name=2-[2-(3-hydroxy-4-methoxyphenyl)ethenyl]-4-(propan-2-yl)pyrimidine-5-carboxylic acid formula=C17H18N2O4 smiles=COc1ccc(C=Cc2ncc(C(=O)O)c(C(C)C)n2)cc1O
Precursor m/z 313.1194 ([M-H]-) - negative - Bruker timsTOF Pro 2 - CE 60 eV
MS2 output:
{117.033=10 [C8H5O-] 145.028=9 159.033=23 [C9H5NO2-] 160.040=100 [C9H6NO2-] 185.047=11 211.049=10 225.066=37 [C13H9N2O2-] 226.075=16 [C13H10N2O2-] 237.065=12 253.096=15}
CCS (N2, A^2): 190.0
